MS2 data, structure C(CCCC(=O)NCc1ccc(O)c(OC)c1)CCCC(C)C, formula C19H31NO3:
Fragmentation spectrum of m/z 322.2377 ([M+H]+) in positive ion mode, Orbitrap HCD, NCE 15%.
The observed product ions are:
HIGH, 30-100%: 137.059 | MID, 5-30%: 198.185 | LOW, 0-5%: 322.238
